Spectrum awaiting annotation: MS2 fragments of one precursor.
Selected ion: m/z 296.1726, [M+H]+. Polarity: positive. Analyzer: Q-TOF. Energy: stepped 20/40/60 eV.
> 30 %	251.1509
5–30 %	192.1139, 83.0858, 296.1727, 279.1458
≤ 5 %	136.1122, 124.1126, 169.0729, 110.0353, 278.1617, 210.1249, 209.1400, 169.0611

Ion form [M+H]+; neutral M computed as 296.1726 - 1.0073 = 295.1653.
Filtering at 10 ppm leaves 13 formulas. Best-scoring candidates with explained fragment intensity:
C13H21N5O3 +3.0 ppm, 100%
C11H23F2N5S +3.7 ppm, 25%
C13H29NO2S2 +4.6 ppm, 75%
C8H22ClN9O +5.9 ppm, 95%
C8H19F2N9O -9.3 ppm, 31%
C13H21N5O3 accounts for the largest share of fragment intensity and is selected (+3.0 ppm, RDBE 6).
Candidate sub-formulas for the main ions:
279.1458 C13H19N4O3+, loss of ammonia (H3N)
251.1509 C12H19N4O2+, loss of formamide (or NH3 + CO) (CH3NO)
192.1139 C10H14N3O+, loss of C3H8N2O2
169.0729 C6H9N4O2+, loss of C7H13NO
110.0353 C4H4N3O+, loss of C9H18N2O2
83.0858 C6H11+, loss of C7H11N5O3
Explained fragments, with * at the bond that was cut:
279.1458 *C(=O)C(O)CNC(=O)c1nnn(CC2CCCC2)c1C
251.1509 *C(O)CNC(=O)c1nnn(CC2CCCC2)c1C
192.1139 *C(=O)c1nnn(CC2CCCC2)c1C
169.0729 *C(O)CNC(=O)c1nnn(*)c1C
The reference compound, NC(=O)C(O)CNC(=O)c1nnn(CC2CCCC2)c1C, has the formula C13H21N5O3.
